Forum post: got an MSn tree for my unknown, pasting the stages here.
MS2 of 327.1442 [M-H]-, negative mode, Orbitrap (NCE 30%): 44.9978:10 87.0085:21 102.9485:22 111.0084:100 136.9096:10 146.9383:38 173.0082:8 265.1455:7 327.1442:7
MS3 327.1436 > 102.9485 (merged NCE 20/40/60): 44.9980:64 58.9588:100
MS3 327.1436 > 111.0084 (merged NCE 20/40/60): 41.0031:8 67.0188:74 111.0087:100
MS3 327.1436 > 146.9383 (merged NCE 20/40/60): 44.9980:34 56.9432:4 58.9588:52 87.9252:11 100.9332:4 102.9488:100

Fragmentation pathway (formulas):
C16H23O7- -(C11H20O4)-> C5H3O3-
Formula: C16H24O7
Smiles: CC1(C)C2CCC1(C)C(OC(=O)CC(O)(CC(=O)O)C(=O)O)C2
